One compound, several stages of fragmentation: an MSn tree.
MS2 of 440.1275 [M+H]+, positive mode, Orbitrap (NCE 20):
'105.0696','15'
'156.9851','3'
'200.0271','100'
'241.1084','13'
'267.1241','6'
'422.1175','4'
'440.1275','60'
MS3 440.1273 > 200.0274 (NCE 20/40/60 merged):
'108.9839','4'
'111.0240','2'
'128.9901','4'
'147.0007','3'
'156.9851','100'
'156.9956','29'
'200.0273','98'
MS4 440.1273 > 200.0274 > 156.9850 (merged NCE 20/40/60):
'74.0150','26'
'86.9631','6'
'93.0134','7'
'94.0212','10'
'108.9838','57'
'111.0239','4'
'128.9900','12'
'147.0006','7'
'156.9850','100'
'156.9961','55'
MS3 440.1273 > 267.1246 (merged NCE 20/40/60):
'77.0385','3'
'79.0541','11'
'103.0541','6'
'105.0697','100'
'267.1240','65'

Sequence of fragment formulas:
C22H20ClFN5O2+ -(C13H12N4O)-> C9H8ClFNO+ -(C2H5N)-> C7H3ClFO+
C22H20ClFN5O2+ -(C7H5ClFNO)-> C15H15N4O+
{"formula": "C22H19ClFN5O2", "smiles": "Cc1cccc(Cn2cnc3c(cnn3CCNC(=O)c3c(F)cccc3Cl)c2=O)c1"}
